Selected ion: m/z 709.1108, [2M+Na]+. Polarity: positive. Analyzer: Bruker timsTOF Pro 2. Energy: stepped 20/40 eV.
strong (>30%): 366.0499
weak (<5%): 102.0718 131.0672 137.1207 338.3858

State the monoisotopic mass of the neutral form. 343.0602
Which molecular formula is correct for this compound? C14H12F3N3O2S
Functional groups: amide, lactam, benzene ring, piperazine, thiazole, trifluoromethyl
SMILES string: CC1C(=O)NCCN1C(=O)c1cccc2sc(C(F)(F)F)nc12
